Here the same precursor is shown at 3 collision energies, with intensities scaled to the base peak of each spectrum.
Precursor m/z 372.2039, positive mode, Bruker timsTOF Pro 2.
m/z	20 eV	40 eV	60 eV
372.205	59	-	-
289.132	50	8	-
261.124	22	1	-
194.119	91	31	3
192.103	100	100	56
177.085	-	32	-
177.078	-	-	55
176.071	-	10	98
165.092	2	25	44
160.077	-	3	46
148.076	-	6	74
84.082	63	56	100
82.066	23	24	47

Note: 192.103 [C11H14NO2+] is the top peak at low CE, replaced by 84.082 [C5H10N+] once the energy is high.
Q: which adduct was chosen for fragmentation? [M+H]+. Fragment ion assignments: 194.119 C11H16NO2+; 192.103 C11H14NO2+; 177.078 C8H9N4O+; 176.071 C10H10NO2+; 165.092 C10H13O2+; 160.077 C10H10NO+; 148.076 C9H10NO+; 84.082 C5H10N+. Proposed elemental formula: C19H25N5O3. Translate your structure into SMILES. C1CC(n2cc(C(=O)N3CCc4cc(OC)c(OC)cc4C3)nn2)CCN1. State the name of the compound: 6,7-dimethoxy-2-[1-(piperidin-4-yl)-1H-1,2,3-triazole-4-carbonyl]-1,2,3,4-tetrahydroisoquinoline.
